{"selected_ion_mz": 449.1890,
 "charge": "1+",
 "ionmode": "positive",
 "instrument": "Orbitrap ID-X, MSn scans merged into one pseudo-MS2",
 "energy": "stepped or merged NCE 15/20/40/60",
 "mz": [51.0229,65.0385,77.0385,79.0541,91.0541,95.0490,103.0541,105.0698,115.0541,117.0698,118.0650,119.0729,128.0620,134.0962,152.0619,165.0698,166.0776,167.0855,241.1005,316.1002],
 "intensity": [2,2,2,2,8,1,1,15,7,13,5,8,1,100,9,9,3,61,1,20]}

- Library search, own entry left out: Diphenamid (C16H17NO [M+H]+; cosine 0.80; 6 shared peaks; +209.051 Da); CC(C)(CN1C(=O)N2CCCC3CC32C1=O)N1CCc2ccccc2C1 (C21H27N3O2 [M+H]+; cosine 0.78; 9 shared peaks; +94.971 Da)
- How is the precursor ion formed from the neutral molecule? [M+H]+
- Which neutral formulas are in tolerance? C19H38Cl2O5S (+0.1 ppm), C16H26F2N8O3S (+0.1 ppm), C18H29F5N2O3S (-0.4 ppm), C26H28N2O3S (-0.8 ppm), C17H28F4N2O7 (-3.4 ppm); 103 CHNOPSFCl formulas within 5 ppm
- What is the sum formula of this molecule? C26H28N2O3S
- Are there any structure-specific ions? 91.0541 = benzyl/tropylium
- Structure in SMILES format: c12ccccc1CN(S(=O)(=O)CCNC(=O)CC(c1ccccc1)c1ccccc1)CC2
